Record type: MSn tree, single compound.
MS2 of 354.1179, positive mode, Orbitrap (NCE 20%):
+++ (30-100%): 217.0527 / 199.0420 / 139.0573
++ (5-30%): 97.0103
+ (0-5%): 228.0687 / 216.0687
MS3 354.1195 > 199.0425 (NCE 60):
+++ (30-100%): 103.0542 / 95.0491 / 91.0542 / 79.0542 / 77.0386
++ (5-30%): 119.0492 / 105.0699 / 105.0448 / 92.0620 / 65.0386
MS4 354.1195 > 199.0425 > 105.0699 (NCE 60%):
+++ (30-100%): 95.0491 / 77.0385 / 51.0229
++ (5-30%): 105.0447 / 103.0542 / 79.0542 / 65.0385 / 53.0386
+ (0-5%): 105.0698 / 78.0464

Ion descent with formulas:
C17H24NO3S2+ -(C8H13NS)-> C9H11O3S+ -(CH2O3S)-> C8H9+
adduct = [M+H]+
formula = C17H23NO3S2
smiles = COc1cc(C)c(C)cc1S(=O)(=O)NCC(C)(C)c1ccsc1
